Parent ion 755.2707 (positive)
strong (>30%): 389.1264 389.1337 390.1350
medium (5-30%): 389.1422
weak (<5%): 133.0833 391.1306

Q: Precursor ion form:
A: [2M+Na]+
Q: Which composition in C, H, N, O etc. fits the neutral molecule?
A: C18H23FN2O3S
Q: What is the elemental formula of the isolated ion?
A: C36H46F2N4NaO6S2+
Q: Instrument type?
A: Bruker timsTOF Pro 2
Q: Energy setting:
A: 40 eV
Q: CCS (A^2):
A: 268.4
